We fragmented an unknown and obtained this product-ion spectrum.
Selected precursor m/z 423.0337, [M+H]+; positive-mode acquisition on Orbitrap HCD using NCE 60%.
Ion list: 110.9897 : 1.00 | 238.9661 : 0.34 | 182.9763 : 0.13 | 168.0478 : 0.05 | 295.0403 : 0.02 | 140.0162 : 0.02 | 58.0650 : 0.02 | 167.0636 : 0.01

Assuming [M+H]+, subtracting the adduct gives 423.0337 - 1.0073 = 422.0264 Da for the neutral.
Formula: C19H16Cl2N2O3S, +1.3 ppm, RDBE 12 (one of 170 candidates at 5 ppm).
Fragment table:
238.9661 C11H5Cl2O2+, loss of C8H12N2OS
182.9763 C9H5Cl2+, loss of C10H12N2O3S
168.0478 C8H10NOS+, loss of C11H7Cl2NO2
110.9897 C5H3OS+, loss of C14H14Cl2N2O2
The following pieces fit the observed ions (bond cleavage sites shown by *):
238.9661 *C(=O)c1ccc(-c2ccc(Cl)c(Cl)c2)o1
168.0478 *CCCNC(=O)c1cccs1
110.9897 *C(=O)c1cccs1
Hence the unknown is O=C(NCCCNC(=O)c1cccs1)c1ccc(-c2ccc(Cl)c(Cl)c2)o1, corresponding to C19H16Cl2N2O3S.
